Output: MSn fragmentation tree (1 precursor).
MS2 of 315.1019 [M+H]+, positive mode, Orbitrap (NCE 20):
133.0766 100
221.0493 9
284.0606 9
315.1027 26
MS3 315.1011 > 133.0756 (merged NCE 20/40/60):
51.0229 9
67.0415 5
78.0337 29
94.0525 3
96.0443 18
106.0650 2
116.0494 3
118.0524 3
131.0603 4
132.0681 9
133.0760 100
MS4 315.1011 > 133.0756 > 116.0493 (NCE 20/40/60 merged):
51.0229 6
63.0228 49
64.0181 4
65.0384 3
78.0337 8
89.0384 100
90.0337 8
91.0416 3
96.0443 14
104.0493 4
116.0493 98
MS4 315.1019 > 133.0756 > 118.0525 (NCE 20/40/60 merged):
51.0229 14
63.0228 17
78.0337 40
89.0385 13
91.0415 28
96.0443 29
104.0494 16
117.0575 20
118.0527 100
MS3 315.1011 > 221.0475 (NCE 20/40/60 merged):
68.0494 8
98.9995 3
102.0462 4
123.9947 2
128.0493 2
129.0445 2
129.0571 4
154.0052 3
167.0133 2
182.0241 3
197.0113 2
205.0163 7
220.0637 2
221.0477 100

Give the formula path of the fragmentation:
C16H16ClN4O+ -(C8H7ClN2O)-> C8H9N2+ -(H3N)-> C8H6N+
C16H16ClN4O+ -(C8H7ClN2O)-> C8H9N2+ -(CH3)-> C7H6N2+
C16H16ClN4O+ -(C5H6N2)-> C11H10ClN2O+
- Which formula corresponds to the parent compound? C16H15ClN4O
- Translate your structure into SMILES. CN(c1nc2ccc(Cl)cc2o1)C1CN(c2ccccn2)C1
